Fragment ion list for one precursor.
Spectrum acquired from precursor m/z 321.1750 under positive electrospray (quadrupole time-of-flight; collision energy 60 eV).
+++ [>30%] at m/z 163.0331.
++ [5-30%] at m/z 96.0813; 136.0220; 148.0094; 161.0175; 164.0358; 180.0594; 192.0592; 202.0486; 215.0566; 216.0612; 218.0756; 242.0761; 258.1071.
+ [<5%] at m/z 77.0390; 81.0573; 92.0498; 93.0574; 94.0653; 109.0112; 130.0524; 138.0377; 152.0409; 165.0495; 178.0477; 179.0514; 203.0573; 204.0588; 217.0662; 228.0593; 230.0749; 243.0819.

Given [M+H]+, one obtains M = 321.1750 - 1.0073 = 320.1677 Da.
Tolerance 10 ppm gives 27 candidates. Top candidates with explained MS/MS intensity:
C16H24N4OS +2.0 ppm, 79%
C15H26ClFN2O2 +3.2 ppm, 66%
C14H26FN2O3P +3.8 ppm, 71%
Note: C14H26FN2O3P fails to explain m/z 216.0612, but C16H24N4OS accounts for it as C11H10N3S+.
Fragment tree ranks C16H24N4OS first (+2.0 ppm, RDBE 7).
Formulas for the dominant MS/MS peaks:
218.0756 C11H12N3S+, loss of C5H13NO
192.0592 C9H10N3S+, loss of C7H15NO
163.0331 C8H7N2S+, loss of C8H18N2O
148.0094 C7H4N2S+, loss of C9H21N2O
96.0813 C6H10N+, loss of C10H15N3OS
Structural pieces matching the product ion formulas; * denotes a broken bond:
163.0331 *c1ncnc2sc(C)c(C)c12
The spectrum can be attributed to 3-[(dimethylamino)methyl]-1-{5,6-dimethylthieno[2,3-d]pyrimidin-4-yl}piperidin-3-ol, C16H24N4OS, Cc1sc2ncnc(N3CCCC(O)(CN(C)C)C3)c2c1C.
